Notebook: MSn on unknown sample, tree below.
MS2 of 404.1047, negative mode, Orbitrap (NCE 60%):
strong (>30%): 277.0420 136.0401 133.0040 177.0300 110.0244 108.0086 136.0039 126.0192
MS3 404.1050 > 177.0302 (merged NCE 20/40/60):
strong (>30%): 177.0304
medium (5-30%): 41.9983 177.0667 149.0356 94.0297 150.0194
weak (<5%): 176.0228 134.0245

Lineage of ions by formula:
C19H16F2N3O5- -(C11H11F2NO2)-> C8H5N2O3-
Adduct	[M-H]-
Formula	C19H17F2N3O5
Class	Pyridinecarboxylic acids and derivatives
Smiles	Fc1ccc(CNC(=O)c2cn3c(c(O)c2=O)C(=O)N2C(C)COC2C3)c(F)c1
Name	Cabotegravir
